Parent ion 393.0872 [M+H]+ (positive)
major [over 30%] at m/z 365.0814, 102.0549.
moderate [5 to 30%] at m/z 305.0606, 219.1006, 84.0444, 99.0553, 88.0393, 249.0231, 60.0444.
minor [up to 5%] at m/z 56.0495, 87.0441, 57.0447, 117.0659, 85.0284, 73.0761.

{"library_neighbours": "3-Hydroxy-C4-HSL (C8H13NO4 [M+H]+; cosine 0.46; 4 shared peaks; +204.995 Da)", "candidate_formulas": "C16H14ClFN6O3 (-0.2 ppm), C18H26Cl2OS2 (-0.7 ppm), C12H16N4O11 (-4.2 ppm), C13H21Cl2F3N4S (-4.3 ppm); 105 CHNOPSFCl formulas within 5 ppm", "formula": "C16H14ClFN6O3", "class": "Organoheterocyclic compounds > Azoles > Tetrazoles", "smiles": "NC(CC(=O)O)Cn1nnc(-c2ccc(Oc3ncc(Cl)cc3F)cc2)n1", "instrument": "Orbitrap ID-X", "collision_energy": "20% (normalized)"}
